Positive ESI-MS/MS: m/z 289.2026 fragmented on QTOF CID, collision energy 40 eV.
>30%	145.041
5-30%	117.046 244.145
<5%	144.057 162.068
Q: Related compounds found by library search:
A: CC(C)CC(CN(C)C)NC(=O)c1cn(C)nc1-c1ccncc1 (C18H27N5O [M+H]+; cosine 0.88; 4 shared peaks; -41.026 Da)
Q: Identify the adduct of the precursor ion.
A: [M+H]+
Q: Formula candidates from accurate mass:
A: C16H24N4O (+1.1 ppm), C14H29N2O2P (-4.7 ppm), C15H29ClN2O (-5.3 ppm), C11H24F4N4 (+5.6 ppm); 8 CHNOPSFCl formulas within 10 ppm
Q: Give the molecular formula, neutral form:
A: C16H24N4O
Q: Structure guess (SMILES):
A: CC(C)CC(CN(C)C)NC(=O)c1ccc2nccn2c1
